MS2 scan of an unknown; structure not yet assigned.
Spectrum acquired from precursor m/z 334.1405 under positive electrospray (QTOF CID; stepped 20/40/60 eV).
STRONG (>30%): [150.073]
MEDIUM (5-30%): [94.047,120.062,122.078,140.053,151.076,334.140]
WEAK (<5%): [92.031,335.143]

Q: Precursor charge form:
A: [M+H]+
Q: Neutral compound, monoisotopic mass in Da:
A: 333.1323
Q: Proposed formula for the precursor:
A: C14H22F2N3O2S+
Q: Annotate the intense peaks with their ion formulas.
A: 150.073 C6H10F2NO+, 140.053 C7H10NS+, 122.078 C5H10F2N+, 120.062 C5H8F2N+, 94.047 C3H6F2N+
Q: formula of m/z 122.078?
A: C5H10F2N+
Q: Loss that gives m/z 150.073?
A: C8H12N2OS
Q: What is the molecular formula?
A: C14H21F2N3O2S
Q: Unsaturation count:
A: 5
Q: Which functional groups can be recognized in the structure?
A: amide, tertiary amine, morpholine, thiazole
Q: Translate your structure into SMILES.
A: FC(F)CN1CCOCC1C(=O)NC(CC)c1nc(C)cs1
